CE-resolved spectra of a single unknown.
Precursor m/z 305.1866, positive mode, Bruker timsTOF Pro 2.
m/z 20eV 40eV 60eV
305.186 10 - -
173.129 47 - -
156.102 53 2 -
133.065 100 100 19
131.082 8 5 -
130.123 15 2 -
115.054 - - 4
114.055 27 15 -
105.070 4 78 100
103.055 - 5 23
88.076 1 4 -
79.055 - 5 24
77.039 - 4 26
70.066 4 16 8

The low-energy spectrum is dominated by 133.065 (C9H9O+), the high-energy spectrum by 105.070 (C8H9+).
ADDUCT	[M+H]+
FRAGMENTS	173.129 C8H17N2O2+; 156.102 C8H14NO2+; 133.065 C9H9O+; 130.123 C7H16NO+; 114.055 C5H8NO2+; 105.070 C8H9+; 103.055 C8H7+; 79.055 C6H7+
FORMULA	C17H24N2O3
SMILES	CC(C)OC1CCN(C(=O)NC2CCOc3ccccc32)C1
